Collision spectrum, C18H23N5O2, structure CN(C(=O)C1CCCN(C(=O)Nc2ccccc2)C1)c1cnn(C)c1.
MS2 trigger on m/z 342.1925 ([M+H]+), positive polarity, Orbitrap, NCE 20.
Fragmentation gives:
{206.129, 16} <C11H16N3O+>|{231.113, 6} <C13H15N2O2+>|{249.135, 100} <C12H17N4O2+>|{342.192, 2} <C18H24N5O2+>
